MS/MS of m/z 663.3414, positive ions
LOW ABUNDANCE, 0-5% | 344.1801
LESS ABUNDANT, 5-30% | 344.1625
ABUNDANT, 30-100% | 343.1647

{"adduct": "[2M+Na]+", "formula": "C18H20N6", "fragments": "343.1647 C18H20N6Na+", "rdbe": "12", "instrument": "Bruker timsTOF Pro 2", "collision_energy": "20 eV", "ccs": "265.3"}
